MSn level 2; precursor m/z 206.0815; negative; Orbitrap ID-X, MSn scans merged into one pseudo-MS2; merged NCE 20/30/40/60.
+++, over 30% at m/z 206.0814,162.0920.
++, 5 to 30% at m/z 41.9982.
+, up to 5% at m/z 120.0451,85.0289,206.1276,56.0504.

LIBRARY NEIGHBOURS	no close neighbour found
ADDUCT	[M-H]-
FORMULA	C11H13NO3
SMILES	CC(C)(NC(=O)c1ccccc1)C(=O)O
NAME	N-benzoyl-2-methylalanine
